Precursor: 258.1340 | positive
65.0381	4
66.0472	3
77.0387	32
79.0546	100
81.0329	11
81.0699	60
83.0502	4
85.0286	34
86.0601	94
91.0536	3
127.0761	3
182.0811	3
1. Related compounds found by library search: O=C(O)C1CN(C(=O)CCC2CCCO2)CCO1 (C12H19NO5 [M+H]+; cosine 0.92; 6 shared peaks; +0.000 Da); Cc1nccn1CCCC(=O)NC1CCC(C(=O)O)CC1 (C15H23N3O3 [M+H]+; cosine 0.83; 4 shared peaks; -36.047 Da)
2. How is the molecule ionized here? [M+H]+
3. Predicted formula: C12H19NO5
4. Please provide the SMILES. O=C(O)C1COCCN1C(=O)CCC1CCCO1
5. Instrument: Bruker timsTOF Pro 2
6. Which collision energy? 60 eV
7. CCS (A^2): 155.9
